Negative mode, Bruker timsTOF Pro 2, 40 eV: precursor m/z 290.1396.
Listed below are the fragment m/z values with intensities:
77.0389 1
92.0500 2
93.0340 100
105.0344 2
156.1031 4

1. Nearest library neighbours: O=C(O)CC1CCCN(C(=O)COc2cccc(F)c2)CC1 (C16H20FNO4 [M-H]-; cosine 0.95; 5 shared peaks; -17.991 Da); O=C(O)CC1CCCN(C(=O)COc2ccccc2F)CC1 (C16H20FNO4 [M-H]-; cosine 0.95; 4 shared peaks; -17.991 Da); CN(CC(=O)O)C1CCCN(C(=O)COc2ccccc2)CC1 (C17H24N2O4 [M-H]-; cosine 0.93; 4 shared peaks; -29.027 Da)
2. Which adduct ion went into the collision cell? [M-H]-
3. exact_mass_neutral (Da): 291.1471
4. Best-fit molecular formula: C16H21NO4
5. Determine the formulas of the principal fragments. 156.1031 C8H14NO2-, 93.0340 C6H5O-
6. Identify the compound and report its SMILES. O=C(O)CC1CCCN(C(=O)COc2ccccc2)CC1
